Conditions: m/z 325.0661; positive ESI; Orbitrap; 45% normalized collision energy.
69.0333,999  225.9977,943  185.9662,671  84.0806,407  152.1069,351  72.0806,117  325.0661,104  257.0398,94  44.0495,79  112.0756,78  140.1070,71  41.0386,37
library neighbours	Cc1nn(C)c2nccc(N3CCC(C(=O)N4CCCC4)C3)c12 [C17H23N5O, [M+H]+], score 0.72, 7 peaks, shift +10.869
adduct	[M+H]+
neutral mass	324.0586
formula	C13H17BrN4O
rdbe	7
smiles	CN(CC1CN(c2ncc(Br)cn2)C1)C(=O)C1CC1
name	N-{[1-(5-bromopyrimidin-2-yl)azetidin-3-yl]methyl}-N-methylcyclopropanecarboxamide
